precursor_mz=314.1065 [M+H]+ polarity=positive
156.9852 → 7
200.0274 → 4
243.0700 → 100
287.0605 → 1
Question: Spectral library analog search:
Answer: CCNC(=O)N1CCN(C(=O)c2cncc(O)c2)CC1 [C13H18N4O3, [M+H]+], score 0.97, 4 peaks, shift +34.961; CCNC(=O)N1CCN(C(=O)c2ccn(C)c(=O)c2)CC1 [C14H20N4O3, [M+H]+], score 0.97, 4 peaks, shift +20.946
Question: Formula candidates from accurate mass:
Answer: C13H17FN3O3P (+0.2 ppm), C14H17ClFN3O2 (-0.3 ppm), C7H16F5N5OS (-1.1 ppm), C16H21Cl2NO (-2.5 ppm), C11H18ClF2N3O3 (-4.0 ppm); 21 CHNOPSFCl formulas within 5 ppm
Question: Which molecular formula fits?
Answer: C14H17ClFN3O2
Question: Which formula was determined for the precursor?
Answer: C14H18ClFN3O2+
Question: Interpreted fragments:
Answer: 243.0700 C11H13ClFN2O+; 200.0274 C9H8ClFNO+; 156.9852 C7H3ClFO+
Question: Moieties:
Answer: amide, urea, benzene ring, piperazine, aryl fluoride, aryl chloride
Question: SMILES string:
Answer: CCNC(=O)N1CCN(C(=O)c2cc(Cl)ccc2F)CC1
Question: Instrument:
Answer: Orbitrap ID-X
Question: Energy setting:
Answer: NCE 15
